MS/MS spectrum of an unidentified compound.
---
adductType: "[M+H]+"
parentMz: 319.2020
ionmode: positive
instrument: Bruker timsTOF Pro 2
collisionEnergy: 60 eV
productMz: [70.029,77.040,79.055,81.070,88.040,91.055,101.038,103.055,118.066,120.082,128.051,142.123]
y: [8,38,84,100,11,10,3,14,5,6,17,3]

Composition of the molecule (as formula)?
C18H26N2O3
Any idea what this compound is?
N-(2-methoxy-2-phenylethyl)-6-oxa-9-azaspiro[3.6]decane-9-carboxamide
SMILES:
c1ccccc1C(CNC(=O)N1CCOCC2(CCC2)C1)OC
